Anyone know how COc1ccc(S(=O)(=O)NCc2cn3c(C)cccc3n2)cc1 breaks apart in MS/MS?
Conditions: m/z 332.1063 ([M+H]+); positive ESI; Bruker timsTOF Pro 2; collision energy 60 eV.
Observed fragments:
strong (>30%): 145.077 [C9H9N2+] 119.061 [C7H7N2+]
medium (5-30%): 117.046 [C7H5N2+] 92.051 160.088 [C9H10N3+]
weak (<5%): 133.077 [C8H9N2+] 77.040 [C6H5+] 143.061 [C9H7N2+]
